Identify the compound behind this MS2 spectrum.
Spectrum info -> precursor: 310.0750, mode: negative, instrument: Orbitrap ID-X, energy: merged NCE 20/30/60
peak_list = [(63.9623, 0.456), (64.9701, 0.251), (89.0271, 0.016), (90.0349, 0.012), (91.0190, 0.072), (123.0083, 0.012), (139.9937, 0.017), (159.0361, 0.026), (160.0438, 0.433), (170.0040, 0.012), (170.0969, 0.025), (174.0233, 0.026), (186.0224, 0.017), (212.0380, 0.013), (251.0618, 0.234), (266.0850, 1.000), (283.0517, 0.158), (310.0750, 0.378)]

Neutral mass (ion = [M-H]-): 310.0750 + 1.0073 = 311.0823 Da.
22 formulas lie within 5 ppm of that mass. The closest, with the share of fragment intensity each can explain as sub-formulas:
C12H19F2NO2S2 -0.8 ppm, 99%
C9H18ClN5O3S +1.2 ppm, 100%
C14H17NO5S -1.5 ppm, 100%
C8H18N5O4PS +1.8 ppm, 100%
Tie-break: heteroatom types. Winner C14H17NO5S (-1.5 ppm, RDBE 7); runner-up C9H18ClN5O3S needs more element kinds.
Here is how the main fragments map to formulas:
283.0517 C12H13NO5S-, loss of C2H3
266.0850 C13H16NO3S-, loss of carbon dioxide (CO2)
251.0618 C12H13NO3S-, loss of C2H3O2
160.0438 C6H10NO2S-, loss of C8H6O3
91.0190 C6H3O-, loss of C8H13NO4S
64.9701 HO2S-, loss of C14H15NO3
63.9623 O2S-, loss of C14H16NO3
Cleaved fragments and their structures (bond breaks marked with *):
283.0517 *C=CCC(*)NS(=O)(=O)c1ccc(C(=O)O)cc1OC
266.0850 *c1ccc(S(=O)(=O)NC2CC=CCC2)c(OC)c1
251.0618 *Oc1cc(*)ccc1S(=O)(=O)NC1CC=CCC1
160.0438 *S(=O)(=O)NC1CC=CCC1
Identified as COc1cc(C(=O)O)ccc1S(=O)(=O)NC1CC=CCC1 (molecular formula C14H17NO5S).
